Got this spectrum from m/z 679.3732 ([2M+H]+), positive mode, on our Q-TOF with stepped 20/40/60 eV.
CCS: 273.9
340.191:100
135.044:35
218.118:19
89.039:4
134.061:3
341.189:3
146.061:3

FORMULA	C21H25NO3
FRAGMENTS	340.191 C21H26NO3+, 218.118 C13H16NO2+, 135.044 C8H7O2+, 89.039 C7H5+
SMILES	Cc1cccc(C)c1OC1CCN(C(=O)c2cccc(CO)c2)CC1
NAME	{3-[4-(2,6-dimethylphenoxy)piperidine-1-carbonyl]phenyl}methanol
